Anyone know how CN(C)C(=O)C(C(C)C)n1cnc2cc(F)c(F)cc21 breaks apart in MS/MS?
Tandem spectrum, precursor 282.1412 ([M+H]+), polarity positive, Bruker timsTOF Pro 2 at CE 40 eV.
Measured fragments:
mz_values: [72.046,155.042,128.032,100.113,83.050,86.097]
intensity_values: [1000,621,51,41,36,34]
label: ["C3H6NO+","C7H5F2N2+",null,"C6H14N+","C5H7O+","C5H12N+"]
